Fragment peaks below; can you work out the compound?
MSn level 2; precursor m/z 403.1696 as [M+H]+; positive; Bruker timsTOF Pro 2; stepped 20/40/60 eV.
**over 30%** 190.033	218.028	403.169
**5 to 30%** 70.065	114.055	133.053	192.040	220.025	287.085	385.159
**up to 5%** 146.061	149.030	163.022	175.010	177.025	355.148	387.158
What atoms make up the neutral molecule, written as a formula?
C21H26N2O4S
Tentative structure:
COc1ccc(-c2ncc(C(=O)N3CCCC3C3COCCC3(C)O)s2)cc1
Name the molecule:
3-{1-[2-(4-methoxyphenyl)-1,3-thiazole-5-carbonyl]pyrrolidin-2-yl}-4-methyloxan-4-ol
